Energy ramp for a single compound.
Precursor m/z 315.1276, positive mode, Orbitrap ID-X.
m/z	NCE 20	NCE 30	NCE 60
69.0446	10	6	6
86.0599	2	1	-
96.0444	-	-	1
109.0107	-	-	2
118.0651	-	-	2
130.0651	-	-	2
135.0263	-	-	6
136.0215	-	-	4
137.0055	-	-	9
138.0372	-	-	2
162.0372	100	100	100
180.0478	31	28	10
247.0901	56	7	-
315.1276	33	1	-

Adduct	[M+H]+
Formula	C16H18N4OS
Smiles	O=C(CC(c1ccsc1)n1cccc1)NCCn1ccnc1
Name	EiM08-39310
